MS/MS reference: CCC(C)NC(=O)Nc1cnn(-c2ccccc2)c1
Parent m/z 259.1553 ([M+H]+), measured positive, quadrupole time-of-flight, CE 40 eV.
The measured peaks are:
77.038:19[C6H5+] 104.050:27 106.065:59 116.050:57 131.061:67 133.076:25 143.061:77[C9H7N2+] 158.070:29 159.055:14 160.087:13[C9H10N3+] 168.056:30[C10H6N3+] 186.067:100[C10H8N3O+]
